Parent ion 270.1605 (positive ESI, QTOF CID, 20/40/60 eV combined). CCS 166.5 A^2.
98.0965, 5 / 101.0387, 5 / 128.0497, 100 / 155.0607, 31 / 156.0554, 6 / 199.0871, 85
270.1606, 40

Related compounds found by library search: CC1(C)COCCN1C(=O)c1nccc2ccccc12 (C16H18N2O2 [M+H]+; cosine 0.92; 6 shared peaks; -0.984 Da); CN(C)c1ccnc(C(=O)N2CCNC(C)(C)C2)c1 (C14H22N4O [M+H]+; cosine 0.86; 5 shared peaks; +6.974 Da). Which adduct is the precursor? [M+H]+. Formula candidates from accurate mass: C16H19N3O (+1.5 ppm), C8H23N5O3S (+3.9 ppm), C11H19F4N3 (+6.4 ppm), C9H16FN9 (+7.3 ppm), C11H25FNO3P (-8.9 ppm); 12 CHNOPSFCl formulas within 10 ppm. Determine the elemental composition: C16H19N3O. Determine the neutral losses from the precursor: C4H9N (pyrrolidine) to 199.0871. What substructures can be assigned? amide; tertiary amine; benzene ring; pyridine; pyrrolidine. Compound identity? N-[2-(pyrrolidin-1-yl)ethyl]quinoline-2-carboxamide. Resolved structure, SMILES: O=C(NCCN1CCCC1)c1ccc2ccccc2n1.
